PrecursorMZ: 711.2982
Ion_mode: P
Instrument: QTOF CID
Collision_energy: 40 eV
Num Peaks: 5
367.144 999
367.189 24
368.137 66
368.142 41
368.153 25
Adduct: [2M+Na]+
Formula: C19H21FN2O3
Precursor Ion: C38H42F2N4NaO6+
